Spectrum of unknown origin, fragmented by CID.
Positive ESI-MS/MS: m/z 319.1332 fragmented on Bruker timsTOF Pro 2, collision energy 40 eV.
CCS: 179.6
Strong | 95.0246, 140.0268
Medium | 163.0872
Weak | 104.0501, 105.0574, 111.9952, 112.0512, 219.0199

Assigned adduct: [M+H]+. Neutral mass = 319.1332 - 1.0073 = 318.1259 Da.
Within 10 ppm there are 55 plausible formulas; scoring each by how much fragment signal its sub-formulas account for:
C14H18N6OS -1.1 ppm, 100%
C11H16F2N6O3 +2.3 ppm, 99%
C16H19ClN4O +3.7 ppm, 100%
C15H19N4O2P +4.3 ppm, 99%
C14H15FN6O2 +5.9 ppm, 99%
Fragment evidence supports C16H19ClN4O and C14H18N6OS equally; accepted formula C16H19ClN4O at +3.7 ppm with RDBE 9.
Subformula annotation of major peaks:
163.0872 C9H11N2O+, loss of C7H9ClN2
140.0268 C7H7ClN+, loss of C9H13N3O
111.9952 C5H3ClN+, loss of C11H17N3O
104.0501 C7H6N+, loss of C9H14ClN3O
95.0246 C4H3N2O+, loss of C12H17ClN2
Substructures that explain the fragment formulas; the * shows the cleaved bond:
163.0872 *C(=O)c1ccnn1C1CCCC1
140.0268 *C(C)c1ccc(Cl)cn1
111.9952 *c1ccc(Cl)cn1
104.0501 *c1ccc(C(*)C)nc1
Hit: N-[(1S)-1-(5-chloropyridin-2-yl)ethyl]-1-cyclopentyl-1H-pyrazole-5-carboxamide, C16H19ClN4O, C1CCCC1n1nccc1C(=O)NC(C)c1ccc(Cl)cn1
